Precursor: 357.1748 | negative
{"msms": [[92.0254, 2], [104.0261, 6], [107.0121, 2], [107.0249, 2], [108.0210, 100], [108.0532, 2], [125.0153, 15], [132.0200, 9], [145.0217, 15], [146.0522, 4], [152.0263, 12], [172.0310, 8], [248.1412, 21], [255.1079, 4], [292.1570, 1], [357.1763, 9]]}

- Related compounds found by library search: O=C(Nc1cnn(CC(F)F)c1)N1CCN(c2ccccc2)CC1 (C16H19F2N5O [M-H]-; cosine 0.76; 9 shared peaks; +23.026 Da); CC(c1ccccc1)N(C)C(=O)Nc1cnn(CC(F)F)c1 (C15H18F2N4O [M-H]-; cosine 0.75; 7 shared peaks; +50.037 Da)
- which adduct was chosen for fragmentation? [M-H]-
- Candidate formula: C16H24F2N4O3
- Major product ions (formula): 255.1079 C11H13F2N4O-, 152.0263 C6H3FN3O-, 146.0522 C5H6F2N3-, 132.0200 C6H2N3O-
- List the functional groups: urea, piperidine, pyrazole
- Any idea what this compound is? N-[1-(2,2-difluoroethyl)-1H-pyrazol-4-yl]-4-[(oxolan-2-yl)methoxy]piperidine-1-carboxamide
- SMILES: O=C(Nc1cnn(CC(F)F)c1)N1CCC(OCC2CCCO2)CC1
- Which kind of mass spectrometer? Bruker timsTOF Pro 2
- Collision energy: 40 eV
- CCS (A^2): 197.1
